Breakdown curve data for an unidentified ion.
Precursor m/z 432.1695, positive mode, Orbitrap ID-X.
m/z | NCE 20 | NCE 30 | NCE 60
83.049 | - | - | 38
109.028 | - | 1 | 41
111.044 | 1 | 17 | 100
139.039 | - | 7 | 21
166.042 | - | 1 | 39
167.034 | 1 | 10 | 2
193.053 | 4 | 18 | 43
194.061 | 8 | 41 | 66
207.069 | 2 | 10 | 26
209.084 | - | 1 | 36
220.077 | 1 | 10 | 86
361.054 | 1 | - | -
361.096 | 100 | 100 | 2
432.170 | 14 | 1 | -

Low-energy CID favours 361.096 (C18H18ClN2O4+), whereas high-energy CID favours 111.044 (C6H7O2+).
1. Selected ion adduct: [M+H]+
2. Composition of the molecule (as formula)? C22H26ClN3O4
3. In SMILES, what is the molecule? O=C(COc1coc(CN2CCN(c3cccc(Cl)c3)CC2)cc1=O)N1CCCC1
